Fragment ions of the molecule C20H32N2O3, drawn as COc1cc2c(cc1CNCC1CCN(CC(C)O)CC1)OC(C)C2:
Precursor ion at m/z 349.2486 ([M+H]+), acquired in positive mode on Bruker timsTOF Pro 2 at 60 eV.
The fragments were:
# medium [5-30%]
117.070, 119.086, 121.065, 177.091
# tall [30-100%]
91.055, 119.050, 147.081, 156.139
